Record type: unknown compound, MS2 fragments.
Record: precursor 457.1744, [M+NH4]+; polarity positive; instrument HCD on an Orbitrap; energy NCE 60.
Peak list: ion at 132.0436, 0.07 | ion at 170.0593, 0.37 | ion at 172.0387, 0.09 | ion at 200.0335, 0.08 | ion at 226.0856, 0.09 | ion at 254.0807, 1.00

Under [M+NH4]+, neutral M equals 457.1744 - 18.0338 = 439.1406 Da.
At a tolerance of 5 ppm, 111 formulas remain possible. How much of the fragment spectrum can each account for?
C22H21F4NO4 -0.2 ppm, 100%
C20H18FN7O4 +0.3 ppm, 100%
C17H23Cl2N9O +0.7 ppm, 100%
C21H22N5O4P -0.8 ppm, 100%
C27H21NO5 -3.2 ppm, 100%
Rather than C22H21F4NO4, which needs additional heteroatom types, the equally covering C27H21NO5 is selected (-3.2 ppm, RDBE 18).
Which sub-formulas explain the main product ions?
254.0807 C15H12NO3+, loss of C12H13NO2
226.0856 C14H12NO2+, loss of C13H13NO3
200.0335 C11H6NO3+, loss of C16H19NO2
172.0387 C10H6NO2+, loss of C17H19NO3
170.0593 C11H8NO+, loss of C16H17NO4
Assign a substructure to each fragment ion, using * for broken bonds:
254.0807 *C(=O)c1cccc(N2C(=O)C3CC=CCC3C2=O)c1
226.0856 *c1cccc(N2C(=O)C3CC=CCC3C2=O)c1
So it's c1ccc2ccccc2c1C(=O)COC(=O)c1cccc(N2C(=O)C3CC=CCC3C2=O)c1, which fits C27H21NO5.
